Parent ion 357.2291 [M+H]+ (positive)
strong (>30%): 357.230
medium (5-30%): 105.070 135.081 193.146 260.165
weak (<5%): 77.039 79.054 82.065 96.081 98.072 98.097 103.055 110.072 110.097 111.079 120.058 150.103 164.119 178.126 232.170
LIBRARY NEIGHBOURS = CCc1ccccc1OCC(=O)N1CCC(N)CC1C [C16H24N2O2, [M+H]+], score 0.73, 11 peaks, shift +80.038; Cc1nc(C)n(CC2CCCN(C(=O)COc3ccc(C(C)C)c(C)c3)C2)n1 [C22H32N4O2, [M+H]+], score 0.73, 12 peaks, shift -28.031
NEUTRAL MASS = 356.2212
CANDIDATE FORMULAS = C20H28N4O2 (+1.7 ppm), C14H30F2N4O4 (-4.7 ppm), C15H28F4N4O (+5.3 ppm); 36 CHNOPSFCl formulas within 10 ppm
FORMULA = C20H28N4O2
FRAGMENTS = 260.165 C16H22NO2+; 232.170 C15H22NO+; 193.146 C10H17N4+; 135.081 C9H11O+; 110.072 C5H8N3+; 105.070 C8H9+; 98.072 C4H8N3+
RDBE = 9
GROUPS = amide, benzene ring, piperidine
SMILES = CCc1ccccc1OCC(=O)N1CCCC(Cn2nc(C)nc2C)C1
NAME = 1-{3-[(3,5-dimethyl-1H-1,2,4-triazol-1-yl)methyl]piperidin-1-yl}-2-(2-ethylphenoxy)ethan-1-one
INSTRUMENT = Bruker timsTOF Pro 2
COLLISION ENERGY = stepped 20/40/60 eV
CCS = 184.4
